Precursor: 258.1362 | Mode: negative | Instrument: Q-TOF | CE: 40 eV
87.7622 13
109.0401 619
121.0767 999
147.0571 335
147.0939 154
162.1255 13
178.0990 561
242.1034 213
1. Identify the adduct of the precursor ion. [M-H]-
2. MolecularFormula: C13H17N5O
3. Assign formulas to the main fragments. 242.1034 C12H12N5O-, 178.0990 C9H12N3O-, 147.0571 C8H7N2O-, 121.0767 C7H9N2-, 109.0401 C5H5N2O-
4. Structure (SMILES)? CN(Cc1ncc[nH]1)C(=O)C1CCCc2nccn21
